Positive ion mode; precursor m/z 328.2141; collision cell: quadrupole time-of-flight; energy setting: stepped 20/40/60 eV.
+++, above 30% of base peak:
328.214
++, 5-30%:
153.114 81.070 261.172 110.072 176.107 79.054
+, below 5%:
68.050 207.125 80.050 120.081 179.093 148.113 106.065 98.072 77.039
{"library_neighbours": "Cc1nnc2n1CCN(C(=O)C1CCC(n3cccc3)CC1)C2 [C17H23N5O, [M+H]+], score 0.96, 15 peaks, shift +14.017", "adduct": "[M+H]+", "formula": "C18H25N5O", "fragments": "261.172 C14H21N4O+, 153.114 C7H13N4+, 81.070 C6H9+", "smiles": "CCc1nnc2n1CCN(C(=O)C1CCC(n3cccc3)CC1)C2"}
